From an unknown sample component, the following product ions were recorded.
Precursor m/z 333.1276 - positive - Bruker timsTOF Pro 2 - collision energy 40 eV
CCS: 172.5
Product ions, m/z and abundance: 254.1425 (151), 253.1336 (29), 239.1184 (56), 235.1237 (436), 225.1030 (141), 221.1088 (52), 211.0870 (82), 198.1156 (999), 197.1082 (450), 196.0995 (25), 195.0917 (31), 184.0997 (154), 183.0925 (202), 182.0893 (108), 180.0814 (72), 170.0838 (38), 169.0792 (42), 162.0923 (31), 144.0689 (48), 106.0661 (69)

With [M+H]+ as the ion type, we get M = 333.1276 - 1.0073 = 332.1203.
Elemental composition C17H20N2O3S (+2.6 ppm, RDBE 9), picked from 75 formulas within 10 ppm.
MS2 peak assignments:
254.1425 C16H18N2O+, loss of CH3O2S
235.1237 C16H15N2+, loss of CH6O3S
225.1030 C14H13N2O+, loss of C3H8O2S
197.1082 C13H13N2+, loss of C4H8O3S
183.0925 C12H11N2+, loss of C5H10O3S
Fragment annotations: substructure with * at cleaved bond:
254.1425 *C(C)C(=O)Nc1ccccc1N(C)c1ccccc1
225.1030 *C(=O)Nc1ccccc1N(C)c1ccccc1
197.1082 *Nc1ccccc1N(C)c1ccccc1
183.0925 *Nc1ccccc1N(*)c1ccccc1
Correct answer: CC(C(=O)Nc1ccccc1N(C)c1ccccc1)S(C)(=O)=O with formula C17H20N2O3S
